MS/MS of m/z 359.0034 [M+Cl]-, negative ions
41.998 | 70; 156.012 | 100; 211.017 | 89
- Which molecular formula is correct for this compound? C14H13ClN2O3S
- Identify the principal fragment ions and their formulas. 41.998 CNO-
- Molecular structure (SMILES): NS(=O)(=O)c1ccc(CNC(=O)c2ccccc2Cl)cc1
- Which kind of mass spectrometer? Orbitrap ID-X
- Collision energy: 60% (normalized)
